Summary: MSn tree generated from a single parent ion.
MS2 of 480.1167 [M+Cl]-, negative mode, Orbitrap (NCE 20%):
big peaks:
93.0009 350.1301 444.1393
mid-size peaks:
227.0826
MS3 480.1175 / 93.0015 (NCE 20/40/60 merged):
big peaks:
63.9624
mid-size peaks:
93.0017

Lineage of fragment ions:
C22H24ClFN3O4S-, minus C20H19ClFN3O2 gives C2H5O2S-
Which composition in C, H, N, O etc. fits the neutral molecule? C22H24FN3O4S
Structure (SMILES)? C(C)S(=O)(=O)N1CCCc2cc(NC(=O)C3CC(=O)N(c4ccc(F)cc4)C3)ccc21
